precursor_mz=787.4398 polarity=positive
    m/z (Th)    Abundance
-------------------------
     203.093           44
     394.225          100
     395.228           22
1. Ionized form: [2M+H]+
2. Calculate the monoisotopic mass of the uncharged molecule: 393.2165
3. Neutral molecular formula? C22H27N5O2
4. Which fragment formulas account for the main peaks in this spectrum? 394.225 C22H28N5O2+; 203.093 C10H11N4O+
5. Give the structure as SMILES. CCn1cc(C(=O)N2CCC(c3ccccc3)C(CO)C2)c(-c2cnn(C)c2)n1
6. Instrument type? Bruker timsTOF Pro 2
7. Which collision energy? stepped 20/40/60 eV
8. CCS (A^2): 280.4
